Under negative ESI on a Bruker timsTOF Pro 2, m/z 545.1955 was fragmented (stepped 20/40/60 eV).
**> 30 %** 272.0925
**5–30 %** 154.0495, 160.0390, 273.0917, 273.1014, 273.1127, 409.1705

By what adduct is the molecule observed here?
[2M-H]-
Proposed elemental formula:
C15H15NO4
Parent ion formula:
C30H29N2O8-
Key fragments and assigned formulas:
272.0925 C15H14NO4-; 160.0390 C9H6NO2-; 154.0495 C7H8NO3-
Identify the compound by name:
(1R,2S)-2-(1-benzofuran-2-amido)cyclopentane-1-carboxylic acid
Best-matching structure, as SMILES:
c1c(C(=O)NC2CCCC2C(=O)O)oc2ccccc12
